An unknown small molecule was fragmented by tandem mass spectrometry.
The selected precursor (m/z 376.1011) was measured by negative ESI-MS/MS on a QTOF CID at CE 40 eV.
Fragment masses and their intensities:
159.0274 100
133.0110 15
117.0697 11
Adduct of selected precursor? [M-H]-
Enter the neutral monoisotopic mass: 377.1086
Chemical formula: C22H19NO3S
rdbe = 14
Structure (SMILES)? O=C(O)C1CN(C(=O)c2sccc2-c2ccccc2)CC1c1ccccc1
